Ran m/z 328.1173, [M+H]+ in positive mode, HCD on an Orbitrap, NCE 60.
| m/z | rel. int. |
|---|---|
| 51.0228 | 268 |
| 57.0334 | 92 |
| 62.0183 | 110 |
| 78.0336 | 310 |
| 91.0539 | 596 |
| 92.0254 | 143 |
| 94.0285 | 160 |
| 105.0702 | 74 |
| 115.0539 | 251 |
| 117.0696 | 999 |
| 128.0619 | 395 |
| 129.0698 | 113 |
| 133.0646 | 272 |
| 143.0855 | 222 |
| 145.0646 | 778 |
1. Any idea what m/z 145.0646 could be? C10H9O+
2. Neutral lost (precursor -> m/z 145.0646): C8H9NO4
3. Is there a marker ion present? 91.0539 = benzyl/tropylium
4. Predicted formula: C18H17NO5
5. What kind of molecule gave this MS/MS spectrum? Benzene and substituted derivatives / Nitrobenzenes
6. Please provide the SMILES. O=C1OC(COc2ccccc2[N+](=O)[O-])CC1Cc1ccccc1
7. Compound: 3BDO
